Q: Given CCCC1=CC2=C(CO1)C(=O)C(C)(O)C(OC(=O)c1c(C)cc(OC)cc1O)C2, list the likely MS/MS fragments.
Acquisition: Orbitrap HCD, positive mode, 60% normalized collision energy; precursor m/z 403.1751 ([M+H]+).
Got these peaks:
strong (>30%): 165.055
medium (5-30%): 122.036
weak (<5%): 43.018 71.049 79.054 105.070 107.049 109.065 150.031 168.042 175.112 179.107
